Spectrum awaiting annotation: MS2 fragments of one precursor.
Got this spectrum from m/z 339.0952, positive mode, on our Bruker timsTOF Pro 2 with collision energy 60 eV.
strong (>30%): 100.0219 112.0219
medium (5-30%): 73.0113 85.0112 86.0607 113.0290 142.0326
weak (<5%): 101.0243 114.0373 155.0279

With [M+H]+ as the ion type, we get M = 339.0952 - 1.0073 = 338.0879.
Taking C14H18N4O2S2 from the 101 candidates at 10 ppm (+2.4 ppm error, RDBE 8).
The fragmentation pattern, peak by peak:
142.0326 C6H8NOS+, loss of C8H11N3OS
112.0219 C5H6NS+, loss of C9H13N3O2S
100.0219 C4H6NS+, loss of C10H13N3O2S
86.0607 C4H8NO+, loss of C10H11N3OS2
These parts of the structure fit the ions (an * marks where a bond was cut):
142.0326 *OCC(*)c1nc(C)cs1
112.0219 *CCc1cscn1
86.0607 *C1COCCN1*
Spectrum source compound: C1OCCN(C(=O)NCCc2cscn2)C1c1nc(C)cs1, C14H18N4O2S2.
